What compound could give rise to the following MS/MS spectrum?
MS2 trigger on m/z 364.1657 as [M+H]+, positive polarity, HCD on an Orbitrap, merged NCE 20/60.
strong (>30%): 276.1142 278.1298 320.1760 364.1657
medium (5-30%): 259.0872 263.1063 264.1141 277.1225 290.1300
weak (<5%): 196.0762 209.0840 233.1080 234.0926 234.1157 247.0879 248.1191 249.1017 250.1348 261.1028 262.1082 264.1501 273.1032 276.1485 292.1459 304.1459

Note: [M+H]+ assumed; M = 364.1657 - 1.0073 = 363.1584 Da.
For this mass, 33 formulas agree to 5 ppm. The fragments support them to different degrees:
C21H21N3O3 +0.4 ppm, 99%
C13H25N5O5S +2.2 ppm, 98%
C14H18FN9O2 +4.6 ppm, 99%
Coverage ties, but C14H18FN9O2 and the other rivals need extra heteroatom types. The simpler C21H21N3O3 is right (+0.4 ppm; RDBE 13).
Assigned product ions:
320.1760 C20H22N3O+, loss of carbon dioxide (CO2)
290.1300 C18H16N3O+, loss of C3H6O2 (methyl acetate or propionic acid)
278.1298 C17H16N3O+, loss of C4H6O2
276.1142 C17H14N3O+, loss of C4H8O2
264.1141 C16H14N3O+, loss of C5H8O2
Compound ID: Ozenoxacin; molecular formula C21H21N3O3; SMILES Cc1cc(-c2ccc3c(=O)c(C(=O)O)cn(C4CC4)c3c2C)cnc1NC
Which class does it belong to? Quinoline carboxylic acids
